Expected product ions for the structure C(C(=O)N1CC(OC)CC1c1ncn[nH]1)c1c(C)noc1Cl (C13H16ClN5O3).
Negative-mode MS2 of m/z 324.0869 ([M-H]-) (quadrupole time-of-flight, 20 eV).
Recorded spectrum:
productMz:167.094, intensity:100, annotation:C7H11N4O-
productMz:247.084, intensity:18
productMz:324.087, intensity:15, annotation:C13H15ClN5O3-
productMz:133.052, intensity:5, annotation:C6H5N4-
productMz:215.059, intensity:4, annotation:C9H12ClN2O2-
productMz:219.090, intensity:3
Ion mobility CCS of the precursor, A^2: 171.9
